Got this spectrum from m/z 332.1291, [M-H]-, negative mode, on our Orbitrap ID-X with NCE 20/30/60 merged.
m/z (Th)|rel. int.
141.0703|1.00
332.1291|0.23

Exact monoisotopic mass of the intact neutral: 333.1365
What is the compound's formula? C21H19NO3
Determine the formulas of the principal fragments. 141.0703 C11H9-
Candidate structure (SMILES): c1ccc2ccc(CC(=O)Nc3ccc(C(=O)OCC)cc3)cc2c1
